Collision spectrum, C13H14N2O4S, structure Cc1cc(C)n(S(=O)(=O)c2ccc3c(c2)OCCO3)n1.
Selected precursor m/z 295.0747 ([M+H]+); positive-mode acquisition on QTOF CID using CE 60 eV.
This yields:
above 30% of base peak: [107.013]
5-30%: [77.039, 79.018, 135.045]
